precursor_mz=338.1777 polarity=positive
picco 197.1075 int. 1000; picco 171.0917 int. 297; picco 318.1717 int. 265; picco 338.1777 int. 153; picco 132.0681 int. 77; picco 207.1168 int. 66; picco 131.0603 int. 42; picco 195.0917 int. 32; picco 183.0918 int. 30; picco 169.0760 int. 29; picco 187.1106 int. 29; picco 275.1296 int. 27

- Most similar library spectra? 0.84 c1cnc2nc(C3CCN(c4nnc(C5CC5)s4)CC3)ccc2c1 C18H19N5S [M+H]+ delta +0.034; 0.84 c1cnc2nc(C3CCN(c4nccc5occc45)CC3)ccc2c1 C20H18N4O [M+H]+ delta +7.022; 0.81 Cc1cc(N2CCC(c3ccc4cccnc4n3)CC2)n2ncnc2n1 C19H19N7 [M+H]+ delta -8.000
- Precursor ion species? [M+H]+
- Monoisotopic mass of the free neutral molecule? 337.1703
- Candidate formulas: C19H20FN5 (+0.4 ppm), C15H25F2NO5 (+1.0 ppm), C16H21F2N5O (-2.9 ppm), C18H25ClFN3 (-5.0 ppm); 15 CHNOPSFCl formulas within 5 ppm
- Neutral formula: C19H20FN5
- Which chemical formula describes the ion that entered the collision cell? C19H21FN5+
- Which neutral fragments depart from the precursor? FH (hydrogen fluoride) to 318.1717
- Top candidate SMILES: CCc1ncnc(N2CCC(c3ccc4cccnc4n3)CC2)c1F
- Which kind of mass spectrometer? Orbitrap ID-X
- CE: NCE 45%
